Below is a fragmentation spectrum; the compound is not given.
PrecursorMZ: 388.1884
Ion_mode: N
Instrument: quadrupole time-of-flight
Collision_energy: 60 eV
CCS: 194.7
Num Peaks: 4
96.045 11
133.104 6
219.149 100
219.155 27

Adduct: [M+HCOO]-
Formula: C19H25N3O3
Groups: amide; urea; benzene ring; furan
Name: 2-({[(furan-2-yl)methyl]carbamoyl}amino)-N-[2-methyl-2-(3-methylphenyl)propyl]acetamide
Smiles: c1(C)cccc(C(C)(C)CNC(=O)CNC(=O)NCc2ccco2)c1
